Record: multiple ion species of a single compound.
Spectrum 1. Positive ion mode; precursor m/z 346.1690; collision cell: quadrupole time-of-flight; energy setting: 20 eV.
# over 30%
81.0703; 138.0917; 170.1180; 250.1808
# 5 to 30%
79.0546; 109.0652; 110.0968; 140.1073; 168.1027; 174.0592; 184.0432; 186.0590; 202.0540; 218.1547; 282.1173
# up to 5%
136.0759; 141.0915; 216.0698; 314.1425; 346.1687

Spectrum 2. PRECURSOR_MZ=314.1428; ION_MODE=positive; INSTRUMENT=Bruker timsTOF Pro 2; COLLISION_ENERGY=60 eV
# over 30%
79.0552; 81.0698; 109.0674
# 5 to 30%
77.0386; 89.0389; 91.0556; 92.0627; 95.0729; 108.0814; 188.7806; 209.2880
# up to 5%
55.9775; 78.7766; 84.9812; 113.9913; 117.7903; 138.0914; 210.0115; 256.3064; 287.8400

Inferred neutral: 345.1617 from 346.1690 as [M+H]+; 345.1617 from 314.1428 as [M+H-CH3OH]+
Formula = C16H27NO5S
Fragments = from the [M+H-CH3OH]+ precursor, 108.0814 C7H10N+; 92.0627 C7H8+; 89.0389 C7H5+; 81.0698 C6H9+; 79.0552 C6H7+
Smiles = COC(=O)C1CC12CCN(S(=O)(=O)CC(OC)C1CCC1)CC2
